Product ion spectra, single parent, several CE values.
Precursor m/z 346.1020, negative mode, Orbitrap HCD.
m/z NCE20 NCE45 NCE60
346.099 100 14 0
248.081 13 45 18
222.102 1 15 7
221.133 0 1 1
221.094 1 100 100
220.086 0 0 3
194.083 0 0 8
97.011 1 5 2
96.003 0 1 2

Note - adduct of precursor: [M-H]-. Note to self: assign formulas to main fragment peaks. 248.081 C15H10N3O-, 222.102 C14H12N3-, 221.094 C14H11N3-. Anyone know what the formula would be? C20H17N3OS. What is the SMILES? Cc1ccc2nc(-c3ccc(NC(=O)Cc4cccs4)cc3)[nH]c2c1.
